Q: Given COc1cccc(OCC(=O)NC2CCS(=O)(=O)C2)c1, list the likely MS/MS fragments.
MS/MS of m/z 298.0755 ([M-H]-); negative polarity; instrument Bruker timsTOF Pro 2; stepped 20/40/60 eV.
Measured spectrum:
63.963 = 138; 78.986 = 162; 107.037 = 210; 108.022 = 391; 122.062 = 424; 123.046 = 310; 180.067 = 1000; 298.075 = 174
CCS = 168.2
